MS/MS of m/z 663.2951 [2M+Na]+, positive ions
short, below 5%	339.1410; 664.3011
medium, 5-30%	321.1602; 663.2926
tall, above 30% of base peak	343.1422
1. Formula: C20H20N2O2
2. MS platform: Bruker timsTOF Pro 2
3. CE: 20 eV
4. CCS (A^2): 248.1
